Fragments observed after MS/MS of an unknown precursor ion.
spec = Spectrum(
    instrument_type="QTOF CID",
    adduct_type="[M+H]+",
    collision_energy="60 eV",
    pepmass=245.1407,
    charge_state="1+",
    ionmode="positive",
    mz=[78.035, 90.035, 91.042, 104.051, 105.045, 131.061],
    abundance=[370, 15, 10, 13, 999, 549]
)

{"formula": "C13H16N4O", "smiles": "C=C(C)CNC(=O)NCc1cn2ccccc2n1", "name": "1-({imidazo[1,2-a]pyridin-2-yl}methyl)-3-(2-methylprop-2-en-1-yl)urea"}
